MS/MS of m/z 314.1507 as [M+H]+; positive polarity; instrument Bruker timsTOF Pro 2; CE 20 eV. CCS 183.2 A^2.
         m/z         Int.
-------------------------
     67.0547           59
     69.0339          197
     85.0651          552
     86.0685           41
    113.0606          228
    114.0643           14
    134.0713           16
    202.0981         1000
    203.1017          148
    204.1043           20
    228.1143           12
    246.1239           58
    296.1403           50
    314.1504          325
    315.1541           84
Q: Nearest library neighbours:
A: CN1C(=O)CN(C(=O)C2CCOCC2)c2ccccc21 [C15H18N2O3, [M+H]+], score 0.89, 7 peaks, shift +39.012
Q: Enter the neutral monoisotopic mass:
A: 313.1426
Q: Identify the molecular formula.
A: C17H19N3O3
Q: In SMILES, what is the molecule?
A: O=C(Nc1cccc(-c2noc(C3CC3)n2)c1)C1CCOCC1
